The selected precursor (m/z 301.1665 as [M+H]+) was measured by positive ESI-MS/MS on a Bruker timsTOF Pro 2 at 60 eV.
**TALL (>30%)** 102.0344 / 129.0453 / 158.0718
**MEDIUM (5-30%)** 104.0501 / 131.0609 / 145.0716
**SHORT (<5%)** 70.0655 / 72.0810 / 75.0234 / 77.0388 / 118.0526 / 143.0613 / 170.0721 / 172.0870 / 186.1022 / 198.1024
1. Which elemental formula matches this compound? C16H20N4O2
2. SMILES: COC(=O)CN1CCCN(c2cnc3ccccc3n2)CC1
